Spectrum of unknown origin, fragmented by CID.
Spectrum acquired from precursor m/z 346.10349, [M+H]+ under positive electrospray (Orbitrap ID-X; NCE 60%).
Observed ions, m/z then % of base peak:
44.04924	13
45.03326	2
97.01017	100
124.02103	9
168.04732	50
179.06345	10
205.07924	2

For [M+H]+ the neutral molecule weighs 346.10349 - 1.0073 = 345.0962.
41 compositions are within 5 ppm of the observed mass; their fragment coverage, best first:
C15H21FNO3PS -0.5 ppm, 100%
C14H17F2N3O3S +1.0 ppm, 100%
C17H19N3OS2 -2.1 ppm, 100%
C17H16FN3O2S +4.3 ppm, 100%
Rather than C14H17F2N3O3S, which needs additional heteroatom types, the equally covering C17H19N3OS2 is selected (-2.1 ppm, RDBE 10).
Top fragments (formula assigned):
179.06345 C9H11N2S+, loss of C8H9NOS
168.04732 C8H10NOS+, loss of C9H10N2S
124.02103 C6H6NS+, loss of C11H14N2OS
97.01017 C5H5S+, loss of C12H15N3OS
44.04924 C2H6N+, loss of C15H14N2OS2
So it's Cc1nn(CCNC(=O)Cc2ccsc2)c(C)c1-c1cccs1, which fits C17H19N3OS2.
